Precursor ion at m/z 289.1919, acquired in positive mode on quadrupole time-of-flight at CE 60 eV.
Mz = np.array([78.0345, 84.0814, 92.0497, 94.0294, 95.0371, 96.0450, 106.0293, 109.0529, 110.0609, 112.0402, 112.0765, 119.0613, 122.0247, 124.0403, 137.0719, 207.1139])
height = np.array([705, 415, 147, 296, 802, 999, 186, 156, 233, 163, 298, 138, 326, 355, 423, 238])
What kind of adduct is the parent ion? [M+H]+
Identify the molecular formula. C17H24N2O2
Report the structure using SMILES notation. CC1CCCN1C(=O)c1ccnc(OC2CCCCC2)c1
